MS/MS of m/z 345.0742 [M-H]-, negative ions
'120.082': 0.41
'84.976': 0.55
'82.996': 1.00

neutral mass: 346.0810
formula: C17H18N2O2S2
smiles: c1(NC(=O)C2CSCN2C(=O)c2cccs2)ccc(C)cc1C
instrument: Bruker timsTOF Pro 2
collision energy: 60 eV
ccs: 182.4
